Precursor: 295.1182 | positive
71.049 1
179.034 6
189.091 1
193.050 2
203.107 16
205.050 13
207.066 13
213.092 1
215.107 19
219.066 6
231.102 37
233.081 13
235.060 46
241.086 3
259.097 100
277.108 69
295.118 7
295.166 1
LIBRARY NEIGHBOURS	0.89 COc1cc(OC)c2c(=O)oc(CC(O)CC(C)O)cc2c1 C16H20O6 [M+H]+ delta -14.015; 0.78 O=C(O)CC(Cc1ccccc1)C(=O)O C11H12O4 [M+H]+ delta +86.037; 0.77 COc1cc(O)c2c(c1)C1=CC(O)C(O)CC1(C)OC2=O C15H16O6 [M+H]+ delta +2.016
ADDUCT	[M+H]+
FORMULA	C15H18O6
FRAGMENTS	277.108 C15H17O5+, 259.097 C15H15O4+, 235.060 C12H11O5+, 233.081 C13H13O4+, 231.102 C14H15O3+, 215.107 C14H15O2+, 205.050 C11H9O4+, 203.107 C13H15O2+
CLASS	Phenylpropanoids and polyketides > Isocoumarins and derivatives
NAME	3-(2,4-dihydroxypentyl)-8-hydroxy-6-methoxyisochromen-1-one
SMILES	COc1cc(O)c2c(=O)oc(CC(O)CC(C)O)cc2c1
INSTRUMENT	Orbitrap ID-X
COLLISION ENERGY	NCE 15
